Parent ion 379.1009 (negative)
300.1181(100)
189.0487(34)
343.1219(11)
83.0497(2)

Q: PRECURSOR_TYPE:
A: [M+Cl]-
Q: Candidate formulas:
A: C18H26Cl2O2 (+1.5 ppm), C17H20N4O2S (+2.3 ppm), C12H21ClN8S (+4.8 ppm), C10H23ClFN6O2P (+6.5 ppm); 72 CHNOPSFCl formulas within 10 ppm
Q: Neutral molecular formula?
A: C17H20N4O2S
Q: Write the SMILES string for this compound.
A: Cc1csc(-c2cccc(NC(=O)C3CCCN(C(N)=O)C3)c2)n1
Q: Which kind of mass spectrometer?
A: Bruker timsTOF Pro 2
Q: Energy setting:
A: stepped 20/40/60 eV
Q: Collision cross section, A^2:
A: 195.7
